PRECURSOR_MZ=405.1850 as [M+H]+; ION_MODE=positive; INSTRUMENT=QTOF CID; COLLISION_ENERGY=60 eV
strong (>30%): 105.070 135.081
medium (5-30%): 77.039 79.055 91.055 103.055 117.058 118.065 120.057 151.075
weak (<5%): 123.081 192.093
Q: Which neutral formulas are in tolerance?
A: C21H28N2O4S (+1.8 ppm), C20H31Cl2FN2O (-5.0 ppm), C17H21F5N6 (+7.3 ppm); 124 CHNOPSFCl formulas within 10 ppm
Q: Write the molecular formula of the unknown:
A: C21H28N2O4S
Q: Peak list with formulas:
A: 135.081 C9H11O+, 120.057 C8H8O+, 118.065 C8H8N+, 105.070 C8H9+, 103.055 C8H7+, 91.055 C7H7+, 79.055 C6H7+, 77.039 C6H5+
Q: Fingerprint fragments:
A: 91.055 = benzyl/tropylium; 77.039 = phenyl
Q: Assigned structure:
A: COc1cc(C)c(S(=O)(=O)NCc2ccccc2CN2CCC(O)C2)c(C)c1
